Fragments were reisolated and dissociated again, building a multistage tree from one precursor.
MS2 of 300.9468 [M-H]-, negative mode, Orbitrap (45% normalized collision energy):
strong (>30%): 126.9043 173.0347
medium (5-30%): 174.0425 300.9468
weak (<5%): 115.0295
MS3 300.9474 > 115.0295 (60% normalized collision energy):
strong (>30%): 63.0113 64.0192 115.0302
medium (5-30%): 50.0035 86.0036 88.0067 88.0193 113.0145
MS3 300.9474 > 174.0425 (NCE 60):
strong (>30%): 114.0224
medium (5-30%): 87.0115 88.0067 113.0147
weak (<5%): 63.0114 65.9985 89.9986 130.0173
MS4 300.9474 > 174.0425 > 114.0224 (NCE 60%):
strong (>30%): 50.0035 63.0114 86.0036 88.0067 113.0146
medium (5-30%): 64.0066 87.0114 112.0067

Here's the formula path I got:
C9H6IN2O2- -(C2H3IO2)-> C7H3N2-
C9H6IN2O2- -(I)-> C9H6N2O2- -(C2H4O2)-> C7H2N2-
{"formula": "C9H7IN2O2", "smiles": "COC(=O)c1ccc2n[nH]c(I)c2c1"}
